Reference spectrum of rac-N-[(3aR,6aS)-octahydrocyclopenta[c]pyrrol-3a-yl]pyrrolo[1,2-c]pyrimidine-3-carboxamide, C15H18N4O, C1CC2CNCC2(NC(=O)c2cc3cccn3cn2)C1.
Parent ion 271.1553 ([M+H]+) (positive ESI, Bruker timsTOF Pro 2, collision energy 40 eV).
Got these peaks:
[271.1551, 4] = C15H19N4O+; [253.1450, 8] = C15H17N4+; [211.0988, 2] = C12H11N4+; [198.0903, 2]; [197.0829, 3] = C11H9N4+
[145.0404, 100] = C8H5N2O+; [117.0452, 67] = C7H5N2+; [110.0970, 34] = C7H12N+; [93.0703, 10] = C7H9+; [91.0547, 4] = C7H7+
[90.0342, 5] = C6H4N+; [81.0704, 13] = C6H9+; [79.0544, 2] = C6H7+; [77.0389, 4] = C6H5+
CCS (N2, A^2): 165.1
